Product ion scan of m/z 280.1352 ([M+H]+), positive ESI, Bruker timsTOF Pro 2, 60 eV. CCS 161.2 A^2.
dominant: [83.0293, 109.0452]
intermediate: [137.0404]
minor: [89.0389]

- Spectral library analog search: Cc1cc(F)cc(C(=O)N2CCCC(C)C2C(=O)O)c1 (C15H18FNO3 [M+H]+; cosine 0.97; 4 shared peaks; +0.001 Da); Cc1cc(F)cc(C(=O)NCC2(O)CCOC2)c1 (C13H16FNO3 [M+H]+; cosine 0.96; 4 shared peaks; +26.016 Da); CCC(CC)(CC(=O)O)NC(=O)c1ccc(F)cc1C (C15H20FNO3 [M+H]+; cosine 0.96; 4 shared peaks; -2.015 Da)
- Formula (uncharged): C15H18FNO3
- MS2 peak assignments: 137.0404 C8H6FO+; 109.0452 C7H6F+; 89.0389 C7H5+
- What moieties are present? carboxylic acid; amide; benzene ring; piperidine; aryl fluoride
- Which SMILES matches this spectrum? Cc1c(F)cccc1C(=O)N1CCC(C(=O)O)C(C)C1
